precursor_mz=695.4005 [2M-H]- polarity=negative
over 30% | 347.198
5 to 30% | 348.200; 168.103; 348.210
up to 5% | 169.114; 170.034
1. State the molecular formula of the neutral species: C19H28N2O4
2. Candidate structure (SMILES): o1c(C(C)(C)C)cnc1CCC(=O)N1C(C(=O)O)CC2CCCCC21
3. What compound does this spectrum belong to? 1-[3-(5-tert-butyl-1,3-oxazol-2-yl)propanoyl]-octahydro-1H-indole-2-carboxylic acid
4. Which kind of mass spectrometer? Bruker timsTOF Pro 2
5. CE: 40 eV
6. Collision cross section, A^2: 267.0
